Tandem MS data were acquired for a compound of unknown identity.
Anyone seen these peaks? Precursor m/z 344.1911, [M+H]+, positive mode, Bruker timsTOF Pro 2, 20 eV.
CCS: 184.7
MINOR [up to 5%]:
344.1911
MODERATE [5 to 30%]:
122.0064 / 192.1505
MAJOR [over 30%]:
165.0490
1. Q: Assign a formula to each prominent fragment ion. 192.1505 C11H18N3+, 165.0490 C8H9N2S+, 122.0064 C6H4NS+
2. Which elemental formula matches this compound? C18H25N5S
3. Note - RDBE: 9
4. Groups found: tertiary amine; nitrile; piperidine; thiophene; pyrazole
5. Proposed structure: CN(Cc1ccc(C#N)s1)CC1CCCN(C)C1c1cnn(C)c1
